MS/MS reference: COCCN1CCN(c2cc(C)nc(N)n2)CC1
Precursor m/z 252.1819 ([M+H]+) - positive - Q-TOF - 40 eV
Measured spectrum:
s > 30 %:
151.0983 [C7H11N4+]; 177.1142 [C9H13N4+]
m 5–30 %:
124.0872; 137.0828 [C6H9N4+]; 108.0559 [C5H6N3+]; 110.0718 [C5H8N3+]; 109.0764 [C6H9N2+]; 109.0638 [C7H9O+]
Collision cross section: 162.9
